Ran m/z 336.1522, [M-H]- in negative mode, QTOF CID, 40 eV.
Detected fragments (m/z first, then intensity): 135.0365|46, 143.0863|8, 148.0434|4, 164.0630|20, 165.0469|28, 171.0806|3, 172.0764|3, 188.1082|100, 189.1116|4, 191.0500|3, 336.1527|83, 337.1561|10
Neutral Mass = 337.1590
Precursor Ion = C20H19FN3O-
Fragments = 188.1082 C12H14NO-; 164.0630 C8H7FN3-; 135.0365 C7H4FN2-
Formula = C20H20FN3O
Rdbe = 12
Groups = amide; benzene ring; imidazole; aryl fluoride
Smiles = CC1(C(=O)NCc2nc3cc(F)ccc3[nH]2)CCc2ccccc2C1
Name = N-[(5-fluoro-1H-1,3-benzodiazol-2-yl)methyl]-2-methyl-1,2,3,4-tetrahydronaphthalene-2-carboxamide
